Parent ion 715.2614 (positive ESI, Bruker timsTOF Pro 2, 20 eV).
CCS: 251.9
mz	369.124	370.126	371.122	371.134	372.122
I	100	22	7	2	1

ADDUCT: [2M+Na]+
FORMULA: C18H22N2O3S
PRECURSOR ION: C36H44N4NaO6S2+
FRAGMENTS: 369.124 C18H22N2NaO3S+
